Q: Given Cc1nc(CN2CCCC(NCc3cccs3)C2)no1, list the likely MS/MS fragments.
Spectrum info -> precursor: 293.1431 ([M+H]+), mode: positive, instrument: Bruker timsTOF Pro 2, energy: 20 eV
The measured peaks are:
LARGE [above 30% of base peak]	180.114
MEDIUM [5-30%]	293.143, 138.103, 97.011, 96.081
SMALL [below 5%]	209.111, 195.124, 113.108
